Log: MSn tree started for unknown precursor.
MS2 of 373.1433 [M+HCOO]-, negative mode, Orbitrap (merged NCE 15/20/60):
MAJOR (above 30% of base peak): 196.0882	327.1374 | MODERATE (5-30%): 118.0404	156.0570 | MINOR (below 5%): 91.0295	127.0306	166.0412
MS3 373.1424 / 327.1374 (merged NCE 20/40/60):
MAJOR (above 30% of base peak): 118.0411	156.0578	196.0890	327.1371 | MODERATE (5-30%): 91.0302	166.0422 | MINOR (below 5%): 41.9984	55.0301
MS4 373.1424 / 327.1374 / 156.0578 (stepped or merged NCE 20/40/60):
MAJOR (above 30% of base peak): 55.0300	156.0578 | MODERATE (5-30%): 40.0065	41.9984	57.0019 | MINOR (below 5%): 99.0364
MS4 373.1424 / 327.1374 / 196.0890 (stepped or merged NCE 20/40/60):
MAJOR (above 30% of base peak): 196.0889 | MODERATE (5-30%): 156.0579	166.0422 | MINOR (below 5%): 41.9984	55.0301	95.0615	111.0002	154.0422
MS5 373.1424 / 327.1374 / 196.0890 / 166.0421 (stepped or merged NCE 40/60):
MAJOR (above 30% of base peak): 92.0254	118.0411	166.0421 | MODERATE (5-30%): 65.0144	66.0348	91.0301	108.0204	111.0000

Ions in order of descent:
C17H18FN6O3-, minus CH2O2 gives C16H16FN6O-, minus C10H9N3 gives C6H7FN3O-
C17H18FN6O3-, minus CH2O2 gives C16H16FN6O-, minus C7H5N3 gives C9H11FN3O-, minus C2H6 gives C7H5FN3O-
formula: C16H17FN6O
smiles: Cc1nc(N(C)CC2CN(c3ccc(C#N)cn3)C2)[nH]c(=O)c1F
